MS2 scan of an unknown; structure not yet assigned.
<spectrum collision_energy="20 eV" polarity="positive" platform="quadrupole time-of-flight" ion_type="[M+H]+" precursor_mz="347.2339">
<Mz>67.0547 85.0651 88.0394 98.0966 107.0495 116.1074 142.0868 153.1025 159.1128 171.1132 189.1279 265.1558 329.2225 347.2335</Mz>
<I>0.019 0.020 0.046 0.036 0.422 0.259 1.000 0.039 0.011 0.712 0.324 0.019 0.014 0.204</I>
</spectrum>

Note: [M+H]+ assumed; M = 347.2339 - 1.0073 = 346.2266 Da.
10 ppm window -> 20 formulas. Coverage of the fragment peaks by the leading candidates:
C20H30N2O3 +2.8 ppm, 100%
C14H31N6O2P +5.8 ppm, 88%
C13H27FN8O2 +7.3 ppm, 88%
Most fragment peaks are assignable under C20H30N2O3, so it is kept (+2.8 ppm, RDBE 7).
Breaking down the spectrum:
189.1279 C13H17O+, loss of C7H14N2O2
171.1132 C8H15N2O2+, loss of C12H16O
153.1025 C8H13N2O+, loss of C12H18O2
142.0868 C7H12NO2+, loss of C13H19NO
116.1074 C6H14NO+, loss of C14H17NO2
107.0495 C7H7O+, loss of C13H24N2O2; hydroxybenzyl
98.0966 C6H12N+, loss of C14H19NO3
Here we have 1-{[4-(cyclohexyloxy)phenyl]methyl}-3-[(3-hydroxycyclobutyl)methyl]-3-methylurea, C20H30N2O3, whose SMILES is c1cc(OC2CCCCC2)ccc1CNC(=O)N(C)CC1CC(O)C1.
